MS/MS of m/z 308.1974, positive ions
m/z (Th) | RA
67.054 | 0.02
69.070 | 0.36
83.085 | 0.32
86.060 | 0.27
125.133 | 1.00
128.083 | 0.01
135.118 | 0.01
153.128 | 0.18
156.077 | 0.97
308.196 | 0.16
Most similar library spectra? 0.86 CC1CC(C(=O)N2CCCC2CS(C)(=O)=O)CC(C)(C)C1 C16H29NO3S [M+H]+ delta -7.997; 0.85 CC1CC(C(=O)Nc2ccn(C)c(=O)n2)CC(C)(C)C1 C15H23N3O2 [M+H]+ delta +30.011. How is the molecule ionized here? [M+H]+. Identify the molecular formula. C16H25N3O3. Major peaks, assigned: 156.077 C6H10N3O2+, 125.133 C9H17+, 69.070 C5H9+. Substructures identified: amide, morpholine. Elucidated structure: CCC(CC1CCCC1)C(=O)N1CCOCC1c1ncon1. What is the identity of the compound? 2-(cyclopentylmethyl)-1-[3-(1,2,4-oxadiazol-3-yl)morpholin-4-yl]butan-1-one. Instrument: Bruker timsTOF Pro 2. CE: 20 eV. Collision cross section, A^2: 170.6.
